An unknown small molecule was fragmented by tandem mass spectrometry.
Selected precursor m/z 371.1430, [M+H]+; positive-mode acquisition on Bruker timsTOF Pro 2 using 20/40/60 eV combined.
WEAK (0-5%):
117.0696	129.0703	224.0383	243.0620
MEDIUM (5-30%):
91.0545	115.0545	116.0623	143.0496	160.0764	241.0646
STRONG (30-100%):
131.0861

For [M+H]+ the neutral molecule weighs 371.1430 - 1.0073 = 370.1357.
Taking C20H22N2O3S from the 105 candidates at 10 ppm (+1.6 ppm error, RDBE 11).
Candidate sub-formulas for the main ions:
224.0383 C10H10NO3S+, loss of C10H13N
160.0764 C10H10NO+, loss of C10H13NO2S
143.0496 C10H7O+, loss of C10H16N2O2S
131.0861 C10H11+, loss of C10H12N2O3S
129.0703 C10H9+, loss of C10H14N2O3S
117.0696 C9H9+, loss of C11H14N2O3S
116.0623 C9H8+, loss of C11H15N2O3S
115.0545 C9H7+, loss of C11H16N2O3S
91.0545 C7H7+, loss of C13H16N2O3S; benzyl/tropylium
Parts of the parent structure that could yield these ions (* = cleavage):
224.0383 *C(=O)c1cc2c(c(S(N)(=O)=O)c1)CCC2
143.0496 *C(=O)c1cc(*)c2c(c1)CCC2
131.0861 *C1CCc2c(C)cccc21
129.0703 *C1CCc2c(C)cccc21
Structure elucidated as Cc1cccc2c1CCC2NC(=O)c1cc2c(c(S(N)(=O)=O)c1)CCC2; its formula is C20H22N2O3S.
